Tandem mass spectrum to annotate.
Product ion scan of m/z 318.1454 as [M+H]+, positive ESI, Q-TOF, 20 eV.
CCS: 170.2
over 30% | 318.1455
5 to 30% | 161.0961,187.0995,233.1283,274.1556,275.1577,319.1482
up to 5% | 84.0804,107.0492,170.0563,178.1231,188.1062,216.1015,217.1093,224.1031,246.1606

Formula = C16H19N3O4
Rdbe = 9
Groups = amide, benzene ring, pyrrolidine
Smiles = c1(OCC2CCN(C(=O)Cn3nc(C)oc3=O)C2)ccccc1
Name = 5-methyl-3-{2-oxo-2-[3-(phenoxymethyl)pyrrolidin-1-yl]ethyl}-2,3-dihydro-1,3,4-oxadiazol-2-one
